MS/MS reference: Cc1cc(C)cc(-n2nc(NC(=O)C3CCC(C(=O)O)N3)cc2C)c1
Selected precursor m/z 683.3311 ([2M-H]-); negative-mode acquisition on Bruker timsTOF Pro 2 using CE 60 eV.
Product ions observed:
341.1620; 999 C18H21N4O3- / 254.1293; 242 C15H16N3O- / 297.1721; 241 C17H21N4O- / 295.1216; 150 C16H15N4O2- / 200.1191; 111 C12H14N3- / 96.0455; 80 C5H6NO- / 112.0397; 35 C5H6NO2-
Collision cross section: 259.8
